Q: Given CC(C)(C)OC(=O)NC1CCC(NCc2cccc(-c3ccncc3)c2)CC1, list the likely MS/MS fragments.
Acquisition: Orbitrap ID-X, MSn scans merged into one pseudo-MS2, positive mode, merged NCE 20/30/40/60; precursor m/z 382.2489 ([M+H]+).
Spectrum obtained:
{62.0235, 13} "CH4NO2+"
{79.0541, 20} "C6H7+"
{81.0697, 73} "C6H9+"
{115.0541, 10} "C9H7+"
{142.0861, 100} "C7H12NO2+"
{167.0729, 29} "C12H9N+"
{168.0807, 85} "C12H10N+"
{169.0886, 16} "C12H11N+"
{185.1073, 27} "C12H13N2+"
{265.1699, 15} "C18H21N2+"
{326.1862, 72} "C19H24N3O2+"
{382.2487, 31} "C23H32N3O2+"
